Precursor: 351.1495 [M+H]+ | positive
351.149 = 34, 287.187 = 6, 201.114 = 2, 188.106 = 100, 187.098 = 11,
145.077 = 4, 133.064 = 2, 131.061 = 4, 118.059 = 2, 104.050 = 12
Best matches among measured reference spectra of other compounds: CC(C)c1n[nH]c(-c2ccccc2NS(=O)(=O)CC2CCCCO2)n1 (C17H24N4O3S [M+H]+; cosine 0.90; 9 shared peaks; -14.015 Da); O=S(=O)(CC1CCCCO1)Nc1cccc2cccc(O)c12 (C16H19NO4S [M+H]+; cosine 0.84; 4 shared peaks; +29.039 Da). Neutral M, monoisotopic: 350.1413. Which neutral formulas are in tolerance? C15H27ClN2O3S (-2.5 ppm), C16H22N4O3S (+2.7 ppm), C14H24F2N4S2 (+3.4 ppm); 70 CHNOPSFCl formulas within 10 ppm. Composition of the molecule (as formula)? C16H22N4O3S. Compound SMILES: N(c1ccccc1-c1nc(CC)n[nH]1)S(=O)(=O)CC1CCCCO1. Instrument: Bruker timsTOF Pro 2. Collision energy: stepped 20/40/60 eV. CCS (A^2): 180.5.
